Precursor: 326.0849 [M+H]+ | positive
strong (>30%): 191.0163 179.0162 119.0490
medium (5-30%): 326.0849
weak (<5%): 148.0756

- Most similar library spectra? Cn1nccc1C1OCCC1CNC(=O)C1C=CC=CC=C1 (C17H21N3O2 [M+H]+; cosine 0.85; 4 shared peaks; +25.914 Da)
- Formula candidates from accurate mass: C18H15NO3S (+1.1 ppm), C10H11N7O6 (+1.7 ppm), C8H13F2N7O3S (+2.3 ppm), C9H15F4NO7 (-2.6 ppm), C12H16N5O2PS (+4.3 ppm); 35 CHNOPSFCl formulas within 5 ppm
- Which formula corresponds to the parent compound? C18H15NO3S
- Product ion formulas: 191.0163 C10H7O2S+, 179.0162 C9H7O2S+, 148.0756 C9H10NO+, 119.0490 C8H7O+
- 2D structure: Cc1ccccc1C(=O)NCc1ccc(C(=O)c2ccco2)s1
- Which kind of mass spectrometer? Orbitrap ID-X
- Collision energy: 15% (normalized)
